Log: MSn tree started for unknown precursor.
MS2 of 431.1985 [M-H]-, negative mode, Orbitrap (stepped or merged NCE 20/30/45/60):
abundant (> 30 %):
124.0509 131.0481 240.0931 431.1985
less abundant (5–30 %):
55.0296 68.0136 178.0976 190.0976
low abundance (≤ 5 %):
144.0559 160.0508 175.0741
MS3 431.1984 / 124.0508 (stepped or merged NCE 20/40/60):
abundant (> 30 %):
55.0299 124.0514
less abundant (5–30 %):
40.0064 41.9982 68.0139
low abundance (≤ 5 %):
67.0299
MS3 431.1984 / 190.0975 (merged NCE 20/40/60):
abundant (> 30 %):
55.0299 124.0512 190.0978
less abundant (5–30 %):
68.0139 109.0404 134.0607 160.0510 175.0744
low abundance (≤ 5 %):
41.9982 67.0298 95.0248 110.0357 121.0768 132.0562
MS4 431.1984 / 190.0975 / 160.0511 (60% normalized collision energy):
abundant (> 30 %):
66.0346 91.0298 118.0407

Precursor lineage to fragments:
C24H24FN6O-, minus C19H18FN3 gives C5H6N3O-
What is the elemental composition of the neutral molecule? C24H25FN6O. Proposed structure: CN(c1nccc(=O)[nH]1)C1CCN(c2nc3ccccc3n2Cc2ccc(F)cc2)CC1. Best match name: Mizolastine.
